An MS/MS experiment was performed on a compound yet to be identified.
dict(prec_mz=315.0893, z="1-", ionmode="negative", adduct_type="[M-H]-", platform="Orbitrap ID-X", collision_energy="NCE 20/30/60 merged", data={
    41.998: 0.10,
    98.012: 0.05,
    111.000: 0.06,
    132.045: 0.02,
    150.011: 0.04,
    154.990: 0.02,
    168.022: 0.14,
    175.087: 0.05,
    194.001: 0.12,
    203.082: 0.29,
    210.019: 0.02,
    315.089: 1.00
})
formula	C17H17ClN2O2
smiles	CC(NC(=O)CNC(=O)c1cccc(Cl)c1)c1ccccc1
